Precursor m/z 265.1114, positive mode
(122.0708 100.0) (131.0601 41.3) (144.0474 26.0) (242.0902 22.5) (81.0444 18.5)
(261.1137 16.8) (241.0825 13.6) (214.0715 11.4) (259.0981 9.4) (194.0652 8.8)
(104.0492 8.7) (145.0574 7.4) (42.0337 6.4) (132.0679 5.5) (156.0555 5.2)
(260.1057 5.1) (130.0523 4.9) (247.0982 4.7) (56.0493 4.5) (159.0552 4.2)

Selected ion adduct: [M]+. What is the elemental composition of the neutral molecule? C12H17N4OS+. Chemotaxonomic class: Organoheterocyclic compounds > Diazines > Pyrimidines and pyrimidine derivatives. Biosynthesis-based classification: Alkaloids; Nicotinic acid alkaloids; Pyridine alkaloids. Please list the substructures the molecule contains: alcohol, thiazole, pyrimidine. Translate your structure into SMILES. Cc1ncc(C[n+]2csc(CCO)c2C)c(N)n1. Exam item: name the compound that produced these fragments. thiamine. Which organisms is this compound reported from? Escherichia coli, Homo sapiens, Trigonella foenum-graecum, among others. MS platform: Orbitrap ID-X. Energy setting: NCE 20/45/60 merged.
